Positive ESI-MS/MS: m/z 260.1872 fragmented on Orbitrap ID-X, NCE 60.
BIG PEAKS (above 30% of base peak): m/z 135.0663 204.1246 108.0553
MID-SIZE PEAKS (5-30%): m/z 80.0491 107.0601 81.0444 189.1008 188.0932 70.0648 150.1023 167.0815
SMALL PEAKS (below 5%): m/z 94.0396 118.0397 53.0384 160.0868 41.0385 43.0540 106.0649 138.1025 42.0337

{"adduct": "[M+H]+", "neutral_losses": "C4H8 (butene) to 204.1246", "formula": "C14H21N5", "groups": "pyrazole, pyrimidine", "smiles": "c1cc(Nc2cnn(C(C)(C)C)c2)nc(C(C)C)n1"}
